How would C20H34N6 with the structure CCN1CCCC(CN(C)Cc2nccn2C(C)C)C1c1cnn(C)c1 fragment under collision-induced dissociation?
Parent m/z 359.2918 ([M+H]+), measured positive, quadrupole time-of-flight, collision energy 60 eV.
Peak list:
81.0454[100] C4H5N2+|95.0612[6] C5H7N2+|123.0924[75] C7H11N2+
